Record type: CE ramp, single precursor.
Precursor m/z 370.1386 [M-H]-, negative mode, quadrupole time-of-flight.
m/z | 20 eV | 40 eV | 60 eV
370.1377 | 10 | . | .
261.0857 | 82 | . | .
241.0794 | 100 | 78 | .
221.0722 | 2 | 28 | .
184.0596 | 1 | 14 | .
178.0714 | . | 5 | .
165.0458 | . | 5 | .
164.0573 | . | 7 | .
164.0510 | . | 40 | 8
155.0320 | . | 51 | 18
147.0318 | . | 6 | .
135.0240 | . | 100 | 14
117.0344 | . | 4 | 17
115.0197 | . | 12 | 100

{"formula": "C17H20F3N3O3", "smiles": "Cc1noc(C)c1CN(C)C(=O)NCc1cccc(OCC(F)(F)F)c1"}
